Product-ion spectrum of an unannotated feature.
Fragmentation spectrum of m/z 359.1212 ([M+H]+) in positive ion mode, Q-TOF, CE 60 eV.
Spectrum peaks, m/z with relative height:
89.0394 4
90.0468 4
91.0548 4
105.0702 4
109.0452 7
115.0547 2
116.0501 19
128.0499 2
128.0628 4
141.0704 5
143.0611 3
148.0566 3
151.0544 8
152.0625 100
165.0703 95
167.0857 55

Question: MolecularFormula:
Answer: C19H16F2N2O3
Question: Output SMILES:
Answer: n1oc(C)c(NC(=O)C(c2ccccc2)c2ccccc2)c1OC(F)F
